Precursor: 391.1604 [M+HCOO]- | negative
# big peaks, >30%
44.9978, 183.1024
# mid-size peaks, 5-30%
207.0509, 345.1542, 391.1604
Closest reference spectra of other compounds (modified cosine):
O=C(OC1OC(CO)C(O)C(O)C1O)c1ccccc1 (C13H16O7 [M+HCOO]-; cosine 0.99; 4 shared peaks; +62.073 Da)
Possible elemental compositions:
C8H21F3N10S (-0.4 ppm), C15H21F3N4O2 (+1.6 ppm), C16H26O8 (-1.6 ppm), C13H26F3N2O3P (-3.2 ppm), C13H26N6OS2 (+3.6 ppm); 28 CHNOPSFCl formulas within 5 ppm
Best-fit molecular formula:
C16H26O8
Molecular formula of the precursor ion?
C17H27O10-
Can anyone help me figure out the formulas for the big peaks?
345.1542 C16H25O8-; 183.1024 C10H15O3-; 44.9978 CHO2-
Compound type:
Lipids and lipid-like molecules > Prenol lipids > Terpene glycosides
Predicted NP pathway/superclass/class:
Terpenoids > Monoterpenoids > Acyclic monoterpenoids
Q: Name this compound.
[(2S,3R,4S,5S,6R)-3,4,5-trihydroxy-6-(hydroxymethyl)oxan-2-yl] (2E,6E)-8-hydroxy-2,6-dimethylocta-2,6-dienoate
In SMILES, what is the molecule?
CC(=CCO)CCC=C(C)C(=O)OC1OC(CO)C(O)C(O)C1O
Has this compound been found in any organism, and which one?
Radermachera sinica, Penstemon virens
Instrument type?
Orbitrap ID-X
Collision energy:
NCE 15%
